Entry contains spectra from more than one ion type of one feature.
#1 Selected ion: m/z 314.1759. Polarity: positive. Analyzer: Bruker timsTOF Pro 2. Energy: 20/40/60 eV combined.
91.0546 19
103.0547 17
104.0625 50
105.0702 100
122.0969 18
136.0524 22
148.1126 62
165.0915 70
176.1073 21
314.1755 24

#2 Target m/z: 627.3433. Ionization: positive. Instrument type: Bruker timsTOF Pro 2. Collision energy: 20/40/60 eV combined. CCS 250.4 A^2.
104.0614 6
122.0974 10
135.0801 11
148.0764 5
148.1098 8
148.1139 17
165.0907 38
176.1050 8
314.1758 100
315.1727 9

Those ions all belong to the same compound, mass 313.1686 from 314.1759 as [M+H]+; 313.1680 from 627.3433 as [2M+H]+.
Formula	C19H23NO3
Fragments	from the [M+H]+ precursor, 165.0915 C10H13O2+, 148.1126 C10H14N+, 136.0524 C8H8O2+, 105.0702 C8H9+, 104.0625 C8H8+
Smiles	COc1cc(C)ccc1OC(C)C(=O)NCCc1ccccc1
